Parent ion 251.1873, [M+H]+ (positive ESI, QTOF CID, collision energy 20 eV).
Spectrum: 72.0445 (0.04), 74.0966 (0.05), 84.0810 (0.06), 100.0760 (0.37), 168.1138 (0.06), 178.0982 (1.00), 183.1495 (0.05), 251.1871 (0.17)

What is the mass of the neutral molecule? 250.1794. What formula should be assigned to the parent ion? C13H23N4O+. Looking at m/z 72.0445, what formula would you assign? C3H6NO+. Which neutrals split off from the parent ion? C4H11N (diethylamine) to 178.0982. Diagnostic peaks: 84.0810 = tetrahydropyridinium (piperidine type). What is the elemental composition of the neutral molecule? C13H22N4O. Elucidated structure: CCN(CC)C(=O)N1CCCCC1c1ncc[nH]1.
